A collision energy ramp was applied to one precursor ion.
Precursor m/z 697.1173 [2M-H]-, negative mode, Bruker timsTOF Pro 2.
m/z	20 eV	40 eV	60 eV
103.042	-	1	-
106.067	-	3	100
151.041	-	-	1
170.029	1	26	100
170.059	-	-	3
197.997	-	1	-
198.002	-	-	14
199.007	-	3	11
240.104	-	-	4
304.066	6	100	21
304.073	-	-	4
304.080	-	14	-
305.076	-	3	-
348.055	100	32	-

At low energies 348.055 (C16H14NO6S-) dominates the spectrum; 106.067 (C7H8N-) does so at high energies.
{"fragments": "348.055 C16H14NO6S-, 304.066 C15H14NO4S-, 199.007 C8H7O4S-, 170.029 C7H8NO2S-, 106.067 C7H8N-", "formula": "C16H15NO6S", "name": "7-[(4-methylphenyl)sulfamoyl]-2,3-dihydro-1,4-benzodioxine-5-carboxylic acid", "smiles": "Cc1ccc(NS(=O)(=O)c2cc3c(c(C(=O)O)c2)OCCO3)cc1"}
